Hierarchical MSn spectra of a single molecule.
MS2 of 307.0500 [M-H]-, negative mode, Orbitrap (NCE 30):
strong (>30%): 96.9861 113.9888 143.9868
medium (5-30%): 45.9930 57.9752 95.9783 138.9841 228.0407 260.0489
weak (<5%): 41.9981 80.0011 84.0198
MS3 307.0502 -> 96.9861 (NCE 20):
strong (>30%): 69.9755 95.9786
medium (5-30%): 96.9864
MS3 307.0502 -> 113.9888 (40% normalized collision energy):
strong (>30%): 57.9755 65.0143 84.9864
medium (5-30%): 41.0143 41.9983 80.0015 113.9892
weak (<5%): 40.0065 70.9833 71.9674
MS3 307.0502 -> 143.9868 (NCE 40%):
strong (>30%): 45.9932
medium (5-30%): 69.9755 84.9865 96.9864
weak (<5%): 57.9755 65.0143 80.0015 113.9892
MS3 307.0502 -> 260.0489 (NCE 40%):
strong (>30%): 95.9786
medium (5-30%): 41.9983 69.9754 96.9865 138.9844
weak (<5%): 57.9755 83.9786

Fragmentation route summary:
C12H11N4O4S- -(C9H10N2O4)-> C3HN2S-
C12H11N4O4S- -(C9H9N2O3)-> C3H2N2OS-
C12H11N4O4S- -(C9H9NO2)-> C3H2N3O2S-
C12H11N4O4S- -(HNO2)-> C12H10N3O2S-
1. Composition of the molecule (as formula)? C12H12N4O4S
2. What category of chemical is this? Organoheterocyclic compounds > Azoles > Thiazoles
3. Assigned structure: COc1ccc(CNC(=O)Nc2ncc([N+](=O)[O-])s2)cc1
4. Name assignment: AR-A014418
